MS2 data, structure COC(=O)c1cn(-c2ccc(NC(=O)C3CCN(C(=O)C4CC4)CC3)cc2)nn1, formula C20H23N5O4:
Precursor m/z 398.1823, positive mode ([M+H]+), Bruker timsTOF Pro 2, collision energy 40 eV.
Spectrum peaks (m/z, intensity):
{67.054, 0.025}, {69.034, 0.123}, {82.065, 0.030}, {84.081, 0.447}, {94.066, 0.064}, {110.060, 0.037}, {112.076, 1.000}, {131.061, 0.043}, {152.107, 0.068}, {159.056, 0.192}, {161.071, 0.023}, {191.082, 0.141}
